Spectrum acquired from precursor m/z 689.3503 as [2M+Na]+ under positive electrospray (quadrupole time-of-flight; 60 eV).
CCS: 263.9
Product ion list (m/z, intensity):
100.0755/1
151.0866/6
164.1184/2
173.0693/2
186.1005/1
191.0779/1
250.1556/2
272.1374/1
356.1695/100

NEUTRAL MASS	333.1801
PRECURSOR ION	C32H46N10NaO6+
FRAGMENTS	356.1695 C16H23N5NaO3+, 151.0866 C8H11N2O+
FORMULA	C16H23N5O3
RDBE	8
NAME	5-[(2R,4S)-4-methoxy-1-[3-(2-methylpropyl)-1H-pyrazole-5-carbonyl]pyrrolidin-2-yl]-3-methyl-1,2,4-oxadiazole
SMILES	Cc1noc(C2CC(OC)CN2C(=O)c2cc(CC(C)C)n[nH]2)n1
